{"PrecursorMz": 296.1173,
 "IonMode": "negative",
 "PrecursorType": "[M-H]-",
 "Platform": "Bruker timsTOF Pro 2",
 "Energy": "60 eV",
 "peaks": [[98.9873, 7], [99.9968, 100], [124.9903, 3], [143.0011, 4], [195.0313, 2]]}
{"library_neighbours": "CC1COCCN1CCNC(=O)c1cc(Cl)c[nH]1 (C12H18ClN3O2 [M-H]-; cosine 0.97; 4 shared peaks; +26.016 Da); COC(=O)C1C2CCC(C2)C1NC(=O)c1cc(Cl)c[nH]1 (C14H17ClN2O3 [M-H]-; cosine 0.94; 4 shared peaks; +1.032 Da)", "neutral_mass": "297.1244", "candidate_formulas": "C14H20ClN3O2 (+0.6 ppm), C13H20N3O3P (+1.2 ppm), C13H25Cl2NO2 (-5.6 ppm); 26 CHNOPSFCl formulas within 10 ppm", "formula": "C14H20ClN3O2", "precursor_ion": "C14H19ClN3O2-", "fragments": "143.0011 C5H4ClN2O-, 99.9968 C4H3ClN-, 98.9873 C4H2ClN-", "smiles": "CC(C)(C)C1NC(=O)CCC1NC(=O)c1cc(Cl)c[nH]1"}
